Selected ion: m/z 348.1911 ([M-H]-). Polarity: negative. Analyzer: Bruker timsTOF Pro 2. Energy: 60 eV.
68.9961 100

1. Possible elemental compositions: C19H28FN3S (-1.2 ppm), C16H26F3N3O2 (+1.9 ppm), C19H23N7 (-8.9 ppm); 30 CHNOPSFCl formulas within 10 ppm
2. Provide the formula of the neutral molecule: C16H26F3N3O2
3. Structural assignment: FC(F)(F)C(=O)NC(C)(C)C(=O)N1CCN(C2CCCC2)C(C)C1
4. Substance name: N-[1-(4-cyclopentyl-3-methylpiperazin-1-yl)-2-methyl-1-oxopropan-2-yl]-2,2,2-trifluoroacetamide
